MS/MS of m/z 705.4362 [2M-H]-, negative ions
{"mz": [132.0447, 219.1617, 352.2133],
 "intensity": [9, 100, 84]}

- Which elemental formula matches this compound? C20H27N5O
- Structure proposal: Cc1cnccc1CC(=O)N1CC(c2nc(C(C)C)n[nH]2)C(C2CC2)C1
- Which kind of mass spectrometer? Bruker timsTOF Pro 2
- CE: 40 eV
- CCS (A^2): 274.5
